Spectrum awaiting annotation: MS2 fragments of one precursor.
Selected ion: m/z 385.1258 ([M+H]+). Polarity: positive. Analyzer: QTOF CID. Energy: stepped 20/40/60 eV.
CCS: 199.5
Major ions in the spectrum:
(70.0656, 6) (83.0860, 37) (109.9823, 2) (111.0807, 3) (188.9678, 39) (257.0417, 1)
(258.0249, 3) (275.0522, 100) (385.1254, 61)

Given [M+H]+, one obtains M = 385.1258 - 1.0073 = 384.1185 Da.
Candidates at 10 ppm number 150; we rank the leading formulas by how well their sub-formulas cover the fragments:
C16H22FN4O2PS 0.0 ppm, 100%
C17H24N2O4S2 +2.0 ppm, 100%
C10H21F4N4O5P -0.1 ppm, 99%
Equal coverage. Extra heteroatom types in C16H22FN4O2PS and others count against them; C17H24N2O4S2 stands (+2.0 ppm, RDBE 7).
Which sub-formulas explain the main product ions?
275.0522 C10H15N2O3S2+, loss of C7H10O
188.9678 C6H5O3S2+, loss of C11H20N2O
83.0860 C6H11+, loss of C11H14N2O4S2
70.0656 C4H8N+, loss of C13H17NO4S2; pyrrolinium (proline/pyrrolidine immonium)
Everything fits CS(=O)(=O)c1cc(C(=O)NC2CCN(C(=O)C3CCCCC3)C2)cs1, a C17H24N2O4S2 molecule.
